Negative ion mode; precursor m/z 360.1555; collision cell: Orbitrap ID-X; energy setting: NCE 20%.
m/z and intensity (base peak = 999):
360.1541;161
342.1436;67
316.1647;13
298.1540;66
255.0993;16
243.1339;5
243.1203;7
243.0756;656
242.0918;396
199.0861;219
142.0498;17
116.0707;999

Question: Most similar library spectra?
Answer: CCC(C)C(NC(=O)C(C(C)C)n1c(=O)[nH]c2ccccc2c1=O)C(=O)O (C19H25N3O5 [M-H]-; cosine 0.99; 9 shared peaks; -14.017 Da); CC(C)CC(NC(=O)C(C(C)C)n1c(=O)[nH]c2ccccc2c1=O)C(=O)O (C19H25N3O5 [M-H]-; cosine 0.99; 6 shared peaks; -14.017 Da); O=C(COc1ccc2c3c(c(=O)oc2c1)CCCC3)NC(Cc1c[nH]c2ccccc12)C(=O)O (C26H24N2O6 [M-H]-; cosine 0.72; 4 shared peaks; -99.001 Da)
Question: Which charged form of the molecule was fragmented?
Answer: [M-H]-
Question: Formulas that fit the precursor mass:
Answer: C18H23N3O5 (-2.8 ppm), C11H28FN5O3S2 (+2.8 ppm), C17H29FNO2PS (-3.6 ppm), C24H21F2N (-4.0 ppm); 31 CHNOPSFCl formulas within 5 ppm
Question: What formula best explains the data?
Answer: C18H23N3O5
Question: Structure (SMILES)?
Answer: CC(C)C(NC(=O)C(C(C)C)n1c(=O)[nH]c2ccccc2c1=O)C(=O)O
Question: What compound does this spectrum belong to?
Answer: (S)-2-((S)-2-(2,4-dioxo-1,2-dihydroquinazolin-3(4H)-yl)-3-methylbutanamido)-3-methylbutanoic acid
